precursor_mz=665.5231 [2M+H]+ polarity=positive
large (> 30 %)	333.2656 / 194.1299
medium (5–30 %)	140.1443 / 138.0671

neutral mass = 332.2576
formula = C19H32N4O
precursor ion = C38H65N8O2+
smiles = CCc1c(NC(=O)N2CCC(C)C3(CCC3)C2)cnn1CC(C)C
instrument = Bruker timsTOF Pro 2
collision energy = 60 eV
ccs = 272.9
